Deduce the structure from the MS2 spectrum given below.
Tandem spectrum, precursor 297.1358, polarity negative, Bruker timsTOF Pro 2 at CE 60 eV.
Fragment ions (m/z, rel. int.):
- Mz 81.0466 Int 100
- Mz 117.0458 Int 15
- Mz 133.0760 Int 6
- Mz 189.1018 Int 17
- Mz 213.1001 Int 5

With [M-H]- as the ion type, we get M = 297.1358 + 1.0073 = 298.1431.
formula_candidates=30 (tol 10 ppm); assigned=C16H18N4O2; error=+0.3 ppm; rdbe=10
Diagnostic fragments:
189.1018 C11H13N2O-, loss of C5H4N2O
133.0760 C8H9N2-, loss of C8H8N2O2
117.0458 C7H5N2-, loss of C9H12N2O2
81.0466 C4H5N2-, loss of C12H12N2O2
Fragment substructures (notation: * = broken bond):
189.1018 *Nc1cccc(C(=O)N2CCCC2)c1
81.0466 *c1cc(C)n[nH]1
Formula C16H18N4O2 - structure Cc1cc(C(=O)Nc2cccc(C(=O)N3CCCC3)c2)[nH]n1.
